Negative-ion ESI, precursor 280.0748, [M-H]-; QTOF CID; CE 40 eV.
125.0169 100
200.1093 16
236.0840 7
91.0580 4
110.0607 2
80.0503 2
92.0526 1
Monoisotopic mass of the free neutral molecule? 281.0819
So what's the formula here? C14H16ClNO3
Fragment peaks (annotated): 236.0840 C13H15ClNO-; 200.1093 C13H14NO-; 125.0169 C7H6Cl-
What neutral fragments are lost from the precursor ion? CO2 (carbon dioxide) to 236.0840
Give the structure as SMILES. O=C(O)C1(NC(=O)c2ccc(Cl)c(C)c2)CCCC1
Which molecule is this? 1-(4-chloro-3-methylbenzamido)cyclopentane-1-carboxylic acid
